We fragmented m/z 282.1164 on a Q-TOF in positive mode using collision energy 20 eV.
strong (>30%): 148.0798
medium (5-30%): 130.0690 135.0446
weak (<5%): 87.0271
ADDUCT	[M+H]+
FORMULA	C14H19NO3S
SMILES	Cc1ccc(O)c(C(=O)N2CCS(=O)CCC2C)c1
